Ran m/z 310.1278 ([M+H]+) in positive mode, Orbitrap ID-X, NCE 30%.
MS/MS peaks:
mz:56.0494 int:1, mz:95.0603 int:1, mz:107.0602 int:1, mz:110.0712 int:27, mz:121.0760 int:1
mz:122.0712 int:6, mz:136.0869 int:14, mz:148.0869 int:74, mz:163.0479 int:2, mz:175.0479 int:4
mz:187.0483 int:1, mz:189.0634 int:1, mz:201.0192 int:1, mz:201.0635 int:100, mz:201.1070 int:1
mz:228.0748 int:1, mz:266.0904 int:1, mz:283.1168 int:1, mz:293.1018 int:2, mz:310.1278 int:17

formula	C14H14F3N5
smiles	N1(c2cc(C(F)(F)F)ccn2)CC(Nc2cc(C)ncn2)C1
